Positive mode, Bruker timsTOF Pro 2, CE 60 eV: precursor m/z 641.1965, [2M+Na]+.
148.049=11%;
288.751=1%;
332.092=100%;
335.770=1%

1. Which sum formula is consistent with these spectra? C15H19NO4S
2. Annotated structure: O=C(O)CC1CN(C(=O)c2csc3c2CCCC3)CCO1
